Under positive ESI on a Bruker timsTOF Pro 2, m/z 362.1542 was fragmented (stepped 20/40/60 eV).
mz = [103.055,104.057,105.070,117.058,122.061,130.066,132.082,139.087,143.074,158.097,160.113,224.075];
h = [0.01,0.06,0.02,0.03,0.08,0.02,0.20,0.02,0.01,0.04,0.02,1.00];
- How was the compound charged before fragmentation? [M+H]+
- What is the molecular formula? C18H23N3O3S
- Write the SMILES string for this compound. N(C(=O)c1ccn(C)c1C)C(C)c1ccc(N2CCCS2(=O)=O)cc1
